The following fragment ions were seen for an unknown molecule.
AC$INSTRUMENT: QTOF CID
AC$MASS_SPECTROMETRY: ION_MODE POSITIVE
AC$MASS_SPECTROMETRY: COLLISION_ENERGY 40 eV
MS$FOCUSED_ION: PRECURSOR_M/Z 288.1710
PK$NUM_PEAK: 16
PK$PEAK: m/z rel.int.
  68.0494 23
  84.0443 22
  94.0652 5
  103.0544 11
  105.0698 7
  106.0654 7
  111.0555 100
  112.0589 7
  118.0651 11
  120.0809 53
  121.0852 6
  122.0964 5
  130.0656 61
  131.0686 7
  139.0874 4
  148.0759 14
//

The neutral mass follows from [M+H]+ as 288.1710 - 1.0073 = 287.1637 Da.
14 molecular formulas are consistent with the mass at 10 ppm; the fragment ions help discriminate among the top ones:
C16H21N3O2 +1.2 ppm, 98%
C13H22FN3O3 -2.8 ppm, 70%
C9H18FN9O +6.6 ppm, 79%
Highest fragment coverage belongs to C16H21N3O2, which deviates by +1.2 ppm and has RDBE 8.
Assign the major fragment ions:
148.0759 C9H10NO+, loss of C7H12N2O
130.0656 C9H8N+, loss of C7H14N2O2
120.0809 C8H10N+, loss of C8H12N2O2
111.0555 C5H7N2O+, loss of C11H15NO
103.0544 C8H7+, loss of C8H15N3O2
84.0443 C4H6NO+, loss of C12H16N2O
68.0494 C4H6N+, loss of C12H16N2O2
Annotation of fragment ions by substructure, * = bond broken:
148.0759 *C(=O)Nc1ccccc1CC
120.0809 *Nc1ccccc1CC
111.0555 *C(=O)N(*)CC(C)C#N
103.0544 *c1ccccc1CC
These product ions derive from O=C(Nc1ccccc1CC)C(=O)N(CC)CC(C)C#N, molecular formula C16H21N3O2.
